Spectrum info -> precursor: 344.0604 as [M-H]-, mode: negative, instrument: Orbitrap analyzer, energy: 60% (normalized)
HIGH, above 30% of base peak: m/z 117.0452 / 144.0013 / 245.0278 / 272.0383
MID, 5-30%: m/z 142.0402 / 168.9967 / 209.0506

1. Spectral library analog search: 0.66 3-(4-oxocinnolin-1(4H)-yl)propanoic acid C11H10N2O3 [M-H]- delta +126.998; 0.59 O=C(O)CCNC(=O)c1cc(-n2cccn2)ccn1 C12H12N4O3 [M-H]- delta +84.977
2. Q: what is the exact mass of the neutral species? 345.0680
3. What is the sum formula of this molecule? C17H13ClFN3O2
4. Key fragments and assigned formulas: 272.0383 C14H8ClFN3-
5. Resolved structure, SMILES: CCOC(=O)c1nc(Nc2ccc(F)c(Cl)c2)c2ccccc2n1
